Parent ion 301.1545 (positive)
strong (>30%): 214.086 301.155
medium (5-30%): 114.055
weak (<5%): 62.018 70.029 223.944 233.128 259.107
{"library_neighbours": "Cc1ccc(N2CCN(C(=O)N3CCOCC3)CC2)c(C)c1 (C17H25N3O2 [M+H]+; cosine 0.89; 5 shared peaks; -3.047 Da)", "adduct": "[M+H]+", "neutral_mass": "300.1474", "candidate_formulas": "C17H20N2O3 (-0.6 ppm), C8H22FN6O3P (-0.9 ppm), C14H24ClF3O (+1.5 ppm), C9H24N4O5S (+1.6 ppm), C12H21ClN6O (+2.3 ppm); 16 CHNOPSFCl formulas within 5 ppm", "formula": "C17H20N2O3", "fragments": "214.086 C13H12NO2+, 114.055 C5H8NO2+", "smiles": "O=C(c1cccc2c1CCN2C(=O)C1CC1)N1CCOCC1", "instrument": "Orbitrap ID-X", "collision_energy": "NCE 20%"}
